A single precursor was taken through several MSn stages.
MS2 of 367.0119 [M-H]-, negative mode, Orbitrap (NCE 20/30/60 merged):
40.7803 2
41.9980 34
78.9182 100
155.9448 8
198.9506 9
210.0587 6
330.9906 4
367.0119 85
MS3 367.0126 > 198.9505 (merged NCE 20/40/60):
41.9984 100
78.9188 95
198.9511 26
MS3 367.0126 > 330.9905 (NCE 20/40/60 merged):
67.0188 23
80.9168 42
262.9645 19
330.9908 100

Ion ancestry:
C15H16BrN2O2S- -(C9H12OS)-> C6H4BrN2O-
C15H16BrN2O2S- -(H4O2)-> C15H12BrN2S-
{"formula": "C15H17BrN2O2S", "smiles": "c1(Br)cncc(C(=O)NCCC(CCO)c2cccs2)c1"}
